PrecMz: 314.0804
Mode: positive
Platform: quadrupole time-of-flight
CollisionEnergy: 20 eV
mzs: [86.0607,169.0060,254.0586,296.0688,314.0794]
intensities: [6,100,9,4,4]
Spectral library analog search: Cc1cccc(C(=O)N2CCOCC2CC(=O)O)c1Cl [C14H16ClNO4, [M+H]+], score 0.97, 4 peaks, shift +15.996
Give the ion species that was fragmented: [M+H]+
Formula: C14H16ClNO5
Annotation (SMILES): C(C(=O)O)C1COCCN1C(=O)c1ccc(Cl)c(OC)c1
